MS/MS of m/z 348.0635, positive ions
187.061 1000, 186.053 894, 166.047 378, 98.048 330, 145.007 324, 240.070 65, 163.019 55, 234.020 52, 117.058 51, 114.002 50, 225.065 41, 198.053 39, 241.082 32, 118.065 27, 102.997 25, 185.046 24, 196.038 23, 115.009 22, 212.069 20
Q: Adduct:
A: [M+H]+
Q: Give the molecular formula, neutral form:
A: C13H12F3N3O3S
Q: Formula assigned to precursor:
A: C13H13F3N3O3S+
Q: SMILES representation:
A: Cc1onc(N)c1S(=O)(=O)N1CCc2c1cccc2C(F)(F)F
Q: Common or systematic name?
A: 5-methyl-4-{[4-(trifluoromethyl)-2,3-dihydro-1H-indol-1-yl]sulfonyl}-1,2-oxazol-3-amine
Q: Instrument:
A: Bruker timsTOF Pro 2
Q: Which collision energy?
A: 40 eV
Q: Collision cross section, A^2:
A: 169.5
